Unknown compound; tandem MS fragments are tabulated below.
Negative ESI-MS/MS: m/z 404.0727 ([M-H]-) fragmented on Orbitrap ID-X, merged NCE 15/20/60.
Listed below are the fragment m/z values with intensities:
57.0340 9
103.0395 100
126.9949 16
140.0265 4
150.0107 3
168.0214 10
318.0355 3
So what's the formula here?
C20H20ClNO4S
What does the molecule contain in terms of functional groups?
amide; alcohol; benzene ring; furan; thiophene; aryl chloride
Which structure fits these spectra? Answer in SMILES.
CC(C)(Oc1ccc(Cl)cc1)C(=O)NCC(O)c1ccc(-c2ccsc2)o1
